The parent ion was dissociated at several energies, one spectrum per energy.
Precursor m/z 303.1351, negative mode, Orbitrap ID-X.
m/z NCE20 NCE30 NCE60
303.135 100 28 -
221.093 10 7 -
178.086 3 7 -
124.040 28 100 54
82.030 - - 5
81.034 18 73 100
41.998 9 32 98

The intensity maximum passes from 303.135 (C16H19N2O4-) at low energy to 81.034 (C5H5O-) at high energy.
Adduct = [M-H]-
Fragments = 124.040 C6H6NO2-; 81.034 C5H5O-; 41.998 CNO-
Formula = C16H20N2O4
Smiles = Cc1occc1C(=O)NCCCCNC(=O)c1ccoc1C
